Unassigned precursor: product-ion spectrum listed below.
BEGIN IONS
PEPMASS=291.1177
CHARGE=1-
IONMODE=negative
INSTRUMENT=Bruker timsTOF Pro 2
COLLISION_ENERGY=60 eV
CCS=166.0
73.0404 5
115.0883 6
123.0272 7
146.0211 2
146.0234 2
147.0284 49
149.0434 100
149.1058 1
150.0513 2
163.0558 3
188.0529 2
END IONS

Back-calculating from [M-H]-, 291.1177 + 1.0073 yields a neutral mass of 292.1250 Da.
There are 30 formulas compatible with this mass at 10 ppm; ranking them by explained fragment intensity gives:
C8H17FN8OS +6.7 ppm, 99%
C15H20N2O2S +1.5 ppm, 98%
C12H21FN2O3S -2.4 ppm, 97%
C12H18F2N2O4 +5.2 ppm, 96%
Fragment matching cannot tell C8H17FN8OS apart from C15H20N2O2S; the correct formula is C15H20N2O2S (+1.5 ppm, RDBE 7).
The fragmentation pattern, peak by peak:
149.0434 C9H9S-, loss of C6H10N2O2
147.0284 C9H7S-, loss of C6H12N2O2
123.0272 C7H7S-, loss of C8H12N2O2
115.0883 C5H11N2O-, loss of C10H8OS
73.0404 C2H5N2O-, loss of C13H14OS
The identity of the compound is Cc1ccc2c(c1)SC(C(=O)NCC(=O)NC(C)C)C2, formula C15H20N2O2S.
